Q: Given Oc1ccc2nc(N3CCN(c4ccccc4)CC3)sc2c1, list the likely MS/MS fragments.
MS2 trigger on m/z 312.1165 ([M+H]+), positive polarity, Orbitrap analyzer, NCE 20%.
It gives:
146.096  2 <C10H12N+> / 193.043  11 <C9H9N2OS+> / 312.117  100 <C17H18N3OS+>
